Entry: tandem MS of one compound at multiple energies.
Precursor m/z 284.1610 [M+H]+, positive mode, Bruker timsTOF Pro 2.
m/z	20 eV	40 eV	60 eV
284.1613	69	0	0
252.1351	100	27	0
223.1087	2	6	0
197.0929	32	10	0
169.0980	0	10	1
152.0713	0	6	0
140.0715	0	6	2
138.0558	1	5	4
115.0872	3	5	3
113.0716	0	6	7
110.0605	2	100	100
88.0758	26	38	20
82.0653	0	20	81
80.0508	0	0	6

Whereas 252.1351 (C12H18N3O3+) is the most intense fragment under gentle conditions, 110.0605 (C6H8NO+) prevails under harsh ones.
{"fragments": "252.1351 C12H18N3O3+; 197.0929 C9H13N2O3+; 169.0980 C8H13N2O2+; 110.0605 C6H8NO+; 88.0758 C4H10NO+; 82.0653 C5H8N+", "formula": "C13H21N3O4", "smiles": "COCCN1CC(C(=O)N2CCCNC(=O)C2)CC1=O"}
